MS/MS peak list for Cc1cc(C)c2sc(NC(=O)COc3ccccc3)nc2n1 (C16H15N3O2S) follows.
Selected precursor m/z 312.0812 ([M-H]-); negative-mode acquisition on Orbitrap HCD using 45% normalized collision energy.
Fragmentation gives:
above 30% of base peak: 178.0435 93.0339 [C6H5O-]. 5-30%: 177.0353 163.0332 [C8H7N2S-].
